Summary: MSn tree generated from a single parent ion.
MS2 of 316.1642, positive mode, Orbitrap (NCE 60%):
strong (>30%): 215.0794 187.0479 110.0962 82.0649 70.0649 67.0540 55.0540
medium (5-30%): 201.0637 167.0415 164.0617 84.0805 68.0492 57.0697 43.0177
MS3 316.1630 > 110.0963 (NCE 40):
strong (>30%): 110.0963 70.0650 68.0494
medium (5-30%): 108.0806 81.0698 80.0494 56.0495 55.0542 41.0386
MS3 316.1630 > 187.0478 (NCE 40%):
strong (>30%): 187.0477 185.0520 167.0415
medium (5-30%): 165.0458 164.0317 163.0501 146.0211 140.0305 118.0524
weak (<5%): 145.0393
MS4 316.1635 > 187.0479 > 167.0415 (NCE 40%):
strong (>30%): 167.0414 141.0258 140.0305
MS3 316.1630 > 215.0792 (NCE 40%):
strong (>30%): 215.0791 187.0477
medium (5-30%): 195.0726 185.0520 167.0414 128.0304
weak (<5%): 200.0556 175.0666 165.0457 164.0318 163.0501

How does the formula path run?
C15H21F3N3O+ -(C8H9F3N2O)-> C7H12N+
C15H21F3N3O+ -(C7H15NO)-> C8H6F3N2+ -(FH)-> C8H5F2N2+
C15H21F3N3O+ -(C5H11NO)-> C10H10F3N2+
- What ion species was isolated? [M+H]+
- What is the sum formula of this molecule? C15H20F3N3O
- Resolved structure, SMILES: FC(F)(F)c1cccnc1NC1CCN(C2CCOCC2)C1
